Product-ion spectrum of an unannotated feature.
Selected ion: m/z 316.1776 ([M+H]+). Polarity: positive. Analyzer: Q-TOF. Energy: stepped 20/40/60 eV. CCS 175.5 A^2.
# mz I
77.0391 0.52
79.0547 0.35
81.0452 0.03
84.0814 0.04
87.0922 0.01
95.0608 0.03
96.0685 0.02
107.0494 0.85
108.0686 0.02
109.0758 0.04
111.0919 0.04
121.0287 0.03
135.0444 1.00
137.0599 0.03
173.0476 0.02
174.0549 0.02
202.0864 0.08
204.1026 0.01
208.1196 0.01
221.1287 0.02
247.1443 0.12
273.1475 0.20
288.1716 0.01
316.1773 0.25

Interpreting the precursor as [M+H]+ gives M = 316.1776 - 1.0073, i.e. 315.1703 Da.
23 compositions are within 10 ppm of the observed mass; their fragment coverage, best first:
C16H21N5O2 +2.5 ppm, 98%
C13H22FN5O3 -1.1 ppm, 90%
C14H26N3O3P -2.7 ppm, 85%
Formula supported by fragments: C16H21N5O2, +2.5 ppm, RDBE 9.
The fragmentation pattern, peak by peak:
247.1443 C14H19N2O2+, loss of C2H3N3
202.0864 C12H12NO2+, loss of C4H10N4
135.0444 C8H7O2+, loss of C8H15N5
111.0919 C6H11N2+, loss of C10H11N3O2
107.0494 C7H7O+, loss of C9H15N5O
79.0547 C6H7+, loss of C10H15N5O2
77.0391 C6H5+, loss of C10H17N5O2
Which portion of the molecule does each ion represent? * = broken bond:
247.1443 *C1CN(C(=O)c2ccoc2C2CC2)CC1N(C)C
202.0864 *C1CN(C(=O)c2ccoc2C2CC2)CC1*
135.0444 *C(=O)c1ccoc1C1CC1
111.0919 *C1CN(*)CC1N(C)C
Conclusion: (3R,4S)-1-(2-cyclopropylfuran-3-carbonyl)-N,N-dimethyl-4-(1H-1,2,3-triazol-1-yl)pyrrolidin-3-amine, C16H21N5O2, CN(C)C1CN(C(=O)c2ccoc2C2CC2)CC1n1ccnn1.
